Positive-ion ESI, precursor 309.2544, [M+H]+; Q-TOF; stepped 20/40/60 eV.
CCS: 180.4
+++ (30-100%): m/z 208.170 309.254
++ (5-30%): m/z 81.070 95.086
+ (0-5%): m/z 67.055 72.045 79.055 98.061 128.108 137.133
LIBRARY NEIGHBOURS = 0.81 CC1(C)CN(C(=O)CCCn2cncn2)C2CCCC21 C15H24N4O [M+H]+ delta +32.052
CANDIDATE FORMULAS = C15H33FN2O3 (-1.3 ppm), C18H32N2O2 (+2.4 ppm), C11H29FN8O (+7.4 ppm), C13H30F2N6 (-9.3 ppm); 6 CHNOPSFCl formulas within 10 ppm
FORMULA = C18H32N2O2
PRECURSOR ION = C18H33N2O2+
GROUPS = amide; alcohol; tertiary amine; piperidine
SMILES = C(CNC(=O)C1CCCC2CCCCC21)N1CCC(O)CC1
